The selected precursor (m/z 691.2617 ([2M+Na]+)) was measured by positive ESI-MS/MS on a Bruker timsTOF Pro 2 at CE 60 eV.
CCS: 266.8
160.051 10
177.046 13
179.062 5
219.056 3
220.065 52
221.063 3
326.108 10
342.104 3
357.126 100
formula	C17H22N2O3S
groups	amide, methoxy, benzene ring, thiazole
smiles	COc1cc(C)ccc1OCC(=O)NCc1csc(C(C)C)n1
